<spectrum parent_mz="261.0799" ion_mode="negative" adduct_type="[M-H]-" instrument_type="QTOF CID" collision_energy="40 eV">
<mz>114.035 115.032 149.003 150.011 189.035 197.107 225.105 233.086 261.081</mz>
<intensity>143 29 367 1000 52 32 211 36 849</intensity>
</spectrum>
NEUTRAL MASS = 262.0873
PRECURSOR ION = C14H14ClN2O-
FRAGMENTS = 233.086 C13H14ClN2-, 225.105 C14H13N2O-, 150.011 C8H5ClN-, 149.003 C8H4ClN-, 114.035 C8H4N-
NEUTRAL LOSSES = CO (carbon monoxide) to 233.086; ClH (hydrogen chloride) to 225.105
FORMULA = C14H15ClN2O
RDBE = 8
GROUPS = amide, benzene ring, indole, piperidine, aryl chloride
SMILES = C1CCCN(C(=O)c2cc3cc(Cl)ccc3[nH]2)C1
